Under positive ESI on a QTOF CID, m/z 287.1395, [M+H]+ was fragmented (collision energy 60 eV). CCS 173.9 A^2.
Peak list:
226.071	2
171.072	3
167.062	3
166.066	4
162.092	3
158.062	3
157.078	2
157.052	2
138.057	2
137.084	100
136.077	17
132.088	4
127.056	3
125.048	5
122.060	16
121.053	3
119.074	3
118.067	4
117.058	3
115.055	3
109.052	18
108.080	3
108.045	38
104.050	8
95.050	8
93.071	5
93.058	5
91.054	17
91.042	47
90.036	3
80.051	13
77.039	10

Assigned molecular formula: C16H18N2O3. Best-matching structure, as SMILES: CCCc1cc(C(=O)Nc2ccc(OC)cc2)cc(=O)[nH]1.
